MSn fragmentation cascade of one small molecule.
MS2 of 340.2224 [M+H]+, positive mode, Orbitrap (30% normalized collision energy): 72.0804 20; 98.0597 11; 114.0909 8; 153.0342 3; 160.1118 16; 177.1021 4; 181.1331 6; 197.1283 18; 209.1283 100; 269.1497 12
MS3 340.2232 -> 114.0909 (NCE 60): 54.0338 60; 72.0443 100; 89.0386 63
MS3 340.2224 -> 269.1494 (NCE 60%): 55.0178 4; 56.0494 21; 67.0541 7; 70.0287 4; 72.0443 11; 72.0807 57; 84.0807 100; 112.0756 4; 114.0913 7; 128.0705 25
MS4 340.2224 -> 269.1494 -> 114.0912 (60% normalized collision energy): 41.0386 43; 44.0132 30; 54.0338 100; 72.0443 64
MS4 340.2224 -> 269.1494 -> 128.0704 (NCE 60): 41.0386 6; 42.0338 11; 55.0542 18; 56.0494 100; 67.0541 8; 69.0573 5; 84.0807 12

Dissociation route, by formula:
C17H30N3O4+ -(C11H18N2O3)-> C6H12NO+
C17H30N3O4+ -(C4H9N)-> C13H21N2O4+ -(C7H9NO3)-> C6H12NO+
C17H30N3O4+ -(C4H9N)-> C13H21N2O4+ -(C7H11NO2)-> C6H10NO2+
FORMULA	C17H29N3O4
SMILES	CC(C)N(CCC(=O)O)C(=O)C1CCCN(C(=O)N2CCCC2)C1
